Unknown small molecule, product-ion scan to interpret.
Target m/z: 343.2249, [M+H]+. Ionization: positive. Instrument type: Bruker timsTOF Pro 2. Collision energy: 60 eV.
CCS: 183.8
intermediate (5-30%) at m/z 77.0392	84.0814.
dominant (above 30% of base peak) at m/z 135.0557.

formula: C18H26N6O
smiles: C(=O)(c1cc(C2CC2)n(C(C)(C)C)n1)N1CCCC(n2cncn2)C1
name: 1-(1-tert-butyl-5-cyclopropyl-1H-pyrazole-3-carbonyl)-3-(1H-1,2,4-triazol-1-yl)piperidine
